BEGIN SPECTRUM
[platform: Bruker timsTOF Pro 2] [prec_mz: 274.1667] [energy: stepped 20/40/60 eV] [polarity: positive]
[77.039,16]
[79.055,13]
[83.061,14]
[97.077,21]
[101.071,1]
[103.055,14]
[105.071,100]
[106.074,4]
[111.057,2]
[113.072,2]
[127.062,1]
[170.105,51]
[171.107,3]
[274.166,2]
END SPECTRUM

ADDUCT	[M+H]+
FORMULA	C14H19N5O
SMILES	CC(c1ccccc1)N(C)Cc1cn(CC(N)=O)nn1
